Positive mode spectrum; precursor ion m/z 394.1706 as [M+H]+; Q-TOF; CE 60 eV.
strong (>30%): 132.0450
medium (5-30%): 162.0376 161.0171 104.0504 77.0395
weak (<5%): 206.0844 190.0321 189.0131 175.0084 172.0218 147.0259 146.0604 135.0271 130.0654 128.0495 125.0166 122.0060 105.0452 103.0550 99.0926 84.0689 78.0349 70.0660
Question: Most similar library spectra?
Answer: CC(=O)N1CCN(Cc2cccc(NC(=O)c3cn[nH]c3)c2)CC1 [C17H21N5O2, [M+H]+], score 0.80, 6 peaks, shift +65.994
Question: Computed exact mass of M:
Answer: 393.1623
Question: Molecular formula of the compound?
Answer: C21H23N5OS
Question: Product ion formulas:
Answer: 132.0450 C8H6NO+; 104.0504 C7H6N+; 77.0395 C6H5+
Question: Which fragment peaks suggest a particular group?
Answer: 77.0395 = phenyl
Question: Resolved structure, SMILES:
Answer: CN1CCN(Cc2cccc(NC(=O)c3cnc(-c4ccncc4)s3)c2)CC1
